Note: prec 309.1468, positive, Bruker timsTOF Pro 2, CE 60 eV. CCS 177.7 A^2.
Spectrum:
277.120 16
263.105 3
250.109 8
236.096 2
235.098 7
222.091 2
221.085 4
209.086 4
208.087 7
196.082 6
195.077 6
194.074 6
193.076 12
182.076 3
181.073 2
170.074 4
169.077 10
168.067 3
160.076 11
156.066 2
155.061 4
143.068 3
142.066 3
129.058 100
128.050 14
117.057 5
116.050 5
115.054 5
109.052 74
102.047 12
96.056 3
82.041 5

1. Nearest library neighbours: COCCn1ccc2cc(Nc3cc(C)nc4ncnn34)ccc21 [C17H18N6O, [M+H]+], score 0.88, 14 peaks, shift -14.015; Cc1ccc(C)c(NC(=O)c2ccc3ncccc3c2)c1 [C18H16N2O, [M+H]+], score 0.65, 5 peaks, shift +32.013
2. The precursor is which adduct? [M+H]+
3. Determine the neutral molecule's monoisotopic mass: 308.1386
4. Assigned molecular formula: C16H16N6O
5. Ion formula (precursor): C16H17N6O+
6. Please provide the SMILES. Cc1cc(Nc2ccc3c(ccn3CCO)c2)n2ncnc2n1
